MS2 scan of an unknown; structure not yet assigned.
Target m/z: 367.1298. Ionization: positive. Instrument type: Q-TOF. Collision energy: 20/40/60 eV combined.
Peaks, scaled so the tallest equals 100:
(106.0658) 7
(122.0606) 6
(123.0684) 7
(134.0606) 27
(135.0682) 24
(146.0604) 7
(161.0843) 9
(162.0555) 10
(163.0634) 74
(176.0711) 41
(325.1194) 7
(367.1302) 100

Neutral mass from [M+H]+: 367.1298 - 1.0073 = 366.1225 Da.
116 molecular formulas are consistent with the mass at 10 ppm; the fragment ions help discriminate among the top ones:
C11H20FN6O5P +2.3 ppm, 100%
C20H18N2O5 +2.6 ppm, 100%
C18H20F2N2O2S +3.2 ppm, 100%
Candidate C20H18N2O5 preferred (+2.6 ppm, RDBE 13); candidates such as C11H20FN6O5P achieve the same coverage only with more heteroatom kinds.
Consistent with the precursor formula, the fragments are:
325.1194 C18H17N2O4+, loss of C2H2O
176.0711 C10H10NO2+, loss of C10H9NO3
163.0634 C9H9NO2+, loss of C11H10NO3
162.0555 C9H8NO2+, loss of C11H11NO3
161.0843 C10H11NO+, loss of C10H8NO4
135.0682 C8H9NO+, loss of C12H10NO4
134.0606 C8H8NO+, loss of C12H11NO4
123.0684 C7H9NO+, loss of C13H10NO4
106.0658 C7H8N+, loss of C13H11NO5
Each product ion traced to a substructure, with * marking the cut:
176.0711 *COc1ccc2c(c1)CCC(=O)N2
The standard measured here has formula C20H18N2O5 and structure O=C1CCc2cc(OCC(=O)Oc3ccc4c(c3)CCC(=O)N4)ccc2N1.
